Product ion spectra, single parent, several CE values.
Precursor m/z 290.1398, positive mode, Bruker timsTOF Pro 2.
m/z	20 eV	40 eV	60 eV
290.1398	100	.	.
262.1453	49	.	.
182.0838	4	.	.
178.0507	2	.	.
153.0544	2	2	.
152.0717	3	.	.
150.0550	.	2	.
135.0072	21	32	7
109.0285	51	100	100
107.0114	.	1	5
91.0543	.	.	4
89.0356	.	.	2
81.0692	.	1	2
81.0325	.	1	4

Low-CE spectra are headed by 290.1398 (C16H20NO4+); high-CE spectra are headed by 109.0285 (C6H5O2+).
The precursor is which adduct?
[M+H-NH3]+
Elemental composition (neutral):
C16H22N2O4
Enter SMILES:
O=C(N)Cc1occc1C(=O)N1CCOCC(C2CCC2)C1
